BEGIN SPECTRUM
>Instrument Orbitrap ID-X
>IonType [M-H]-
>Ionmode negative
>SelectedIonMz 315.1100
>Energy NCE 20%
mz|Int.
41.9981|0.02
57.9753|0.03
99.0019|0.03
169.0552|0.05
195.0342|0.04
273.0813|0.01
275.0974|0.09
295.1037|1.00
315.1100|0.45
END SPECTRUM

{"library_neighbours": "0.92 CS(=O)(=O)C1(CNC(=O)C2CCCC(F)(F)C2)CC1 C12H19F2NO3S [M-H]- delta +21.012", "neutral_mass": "316.1169", "formula": "C13H18F2N4OS", "smiles": "Cc1nnc(N2CC(NC(=O)C3CCC(F)(F)CC3)C2)s1", "name": "4,4-Difluoro-N-[1-(5-methyl-1,3,4-thiadiazol-2-yl)azetidin-3-yl]cyclohexane-1-carboxamide"}
